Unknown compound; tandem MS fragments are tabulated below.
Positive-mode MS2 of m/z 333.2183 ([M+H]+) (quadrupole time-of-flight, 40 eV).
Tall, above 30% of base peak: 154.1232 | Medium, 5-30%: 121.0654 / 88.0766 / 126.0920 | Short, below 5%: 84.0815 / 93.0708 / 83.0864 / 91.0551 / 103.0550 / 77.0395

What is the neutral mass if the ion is [M+H]+? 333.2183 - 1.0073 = 332.2110 Da.
Formula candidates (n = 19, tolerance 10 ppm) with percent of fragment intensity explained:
C12H28N8OS +1.0 ppm, 99%
C19H28N2O3 +3.1 ppm, 100%
C17H25FN6 -4.4 ppm, 100%
C13H29N6O2P +6.2 ppm, 99%
Fragment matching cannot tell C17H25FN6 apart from C19H28N2O3; the correct formula is C19H28N2O3 (+3.1 ppm, RDBE 7).
Sub-formulas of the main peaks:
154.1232 C9H16NO+, loss of C10H13NO2
126.0920 C7H12NO+, loss of C12H17NO2
121.0654 C8H9O+, loss of C11H20N2O2
88.0766 C4H10NO+, loss of C15H19NO2
84.0815 C5H10N+, loss of C14H19NO3
Substructure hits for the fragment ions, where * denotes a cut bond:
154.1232 *C1(N2CCOCC2)CCCC1
126.0920 *NC(=O)CC1(*)CCCC1
121.0654 *C(C)c1cccc(O)c1
88.0766 *N1CCOCC1
This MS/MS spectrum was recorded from CC(NC(=O)CC1(N2CCOCC2)CCCC1)c1cccc(O)c1, which has the formula C19H28N2O3.
